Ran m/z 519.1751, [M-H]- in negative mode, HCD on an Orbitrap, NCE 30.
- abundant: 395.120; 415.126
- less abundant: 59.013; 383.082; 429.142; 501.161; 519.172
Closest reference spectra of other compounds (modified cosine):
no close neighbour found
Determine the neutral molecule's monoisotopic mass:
520.1821
Candidate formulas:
C26H27F3N2O6 (+0.5 ppm), C23H31ClF6O4 (+1.7 ppm), C18H25F4N10O2P (-2.3 ppm), C16H34ClF4N4O6P (-3.2 ppm); 221 CHNOPSFCl formulas within 5 ppm
What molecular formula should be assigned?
C26H27F3N2O6
Q: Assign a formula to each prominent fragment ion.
59.013 C2H3O2-
What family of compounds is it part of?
N-alkylindoles
What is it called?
Tezacaftor
Assigned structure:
CC(C)(CO)c1cc2cc(NC(=O)C3(c4ccc5c(c4)OC(F)(F)O5)CC3)c(F)cc2n1CC(O)CO
